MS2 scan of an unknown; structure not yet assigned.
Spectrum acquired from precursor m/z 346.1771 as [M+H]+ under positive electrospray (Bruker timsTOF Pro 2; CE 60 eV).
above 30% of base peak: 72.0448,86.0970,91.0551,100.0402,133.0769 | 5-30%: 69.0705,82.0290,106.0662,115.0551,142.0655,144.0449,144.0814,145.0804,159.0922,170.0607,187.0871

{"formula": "C18H23N3O4", "smiles": "Cc1ccc(-c2noc(CCC(=O)NC(C(=O)O)C(C)(C)C)n2)cc1"}
